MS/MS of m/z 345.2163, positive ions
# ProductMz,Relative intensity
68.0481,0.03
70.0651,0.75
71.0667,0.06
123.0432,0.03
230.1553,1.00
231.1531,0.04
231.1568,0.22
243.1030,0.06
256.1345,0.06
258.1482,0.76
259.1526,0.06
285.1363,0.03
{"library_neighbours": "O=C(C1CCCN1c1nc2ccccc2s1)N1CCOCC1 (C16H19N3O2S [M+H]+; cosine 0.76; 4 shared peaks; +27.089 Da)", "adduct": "[M+H]+", "candidate_formulas": "C13H25FN8O2 (+1.7 ppm), C20H28N2O3 (-2.8 ppm), C11H24F4N8 (+8.8 ppm); 27 CHNOPSFCl formulas within 10 ppm", "formula": "C20H28N2O3", "fragments": "258.1482 C16H20NO2+, 256.1345 C16H18NO2+, 230.1553 C15H20NO+, 70.0651 C4H8N+, 68.0481 C4H6N+", "neutral_losses": "C4H9NO (morpholine) to 258.1482", "smiles": "Cc1ccccc1C(C)CC(=O)N1CCCC1C(=O)N1CCOCC1", "instrument": "Bruker timsTOF Pro 2", "collision_energy": "20 eV", "ccs": "181.9"}
